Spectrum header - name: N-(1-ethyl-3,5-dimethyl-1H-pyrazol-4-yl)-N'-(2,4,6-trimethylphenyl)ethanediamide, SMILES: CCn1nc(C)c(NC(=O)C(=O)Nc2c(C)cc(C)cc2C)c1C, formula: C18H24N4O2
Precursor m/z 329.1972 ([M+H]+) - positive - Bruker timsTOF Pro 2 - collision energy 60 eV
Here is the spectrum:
	68.0497 | 3
	69.0449 | 22
	78.0339 | 4
	83.0603 | 3
	93.0449 | 3
	95.0607 | 23
	96.0681 | 12
	97.0400 | 5
	110.0716 | 11
	111.0555 | 4
	121.0403 | 15
	123.0433 | 10
	136.0515 | 4
	137.0587 | 4
	138.0670 | 100
	166.0984 | 33
CCS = 192.5
